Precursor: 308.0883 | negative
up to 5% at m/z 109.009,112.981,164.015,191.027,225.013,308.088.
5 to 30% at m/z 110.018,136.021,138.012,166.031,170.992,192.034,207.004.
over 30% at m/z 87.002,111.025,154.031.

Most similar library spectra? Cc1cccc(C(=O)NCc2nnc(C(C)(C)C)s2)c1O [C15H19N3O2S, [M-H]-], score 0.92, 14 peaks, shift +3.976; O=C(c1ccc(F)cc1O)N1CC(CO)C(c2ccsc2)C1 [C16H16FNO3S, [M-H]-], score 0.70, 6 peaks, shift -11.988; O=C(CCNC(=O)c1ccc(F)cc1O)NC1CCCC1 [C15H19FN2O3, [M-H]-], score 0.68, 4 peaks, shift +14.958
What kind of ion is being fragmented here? [M-H]-
Candidate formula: C14H16FN3O2S
Peak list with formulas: 166.031 C8H5FNO2-, 154.031 C7H5FNO2-, 136.021 C7H3FNO-, 111.025 C6H4FO-, 87.002 C2H3N2S-
What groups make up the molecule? amide, phenol, benzene ring, aryl fluoride
Deduced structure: CC(C)(C)c1nnc(CNC(=O)c2cc(F)ccc2O)s1
Name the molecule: N-[(5-tert-butyl-1,3,4-thiadiazol-2-yl)methyl]-5-fluoro-2-hydroxybenzamide
MS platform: Bruker timsTOF Pro 2
CE: 40 eV
Collision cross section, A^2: 176.1
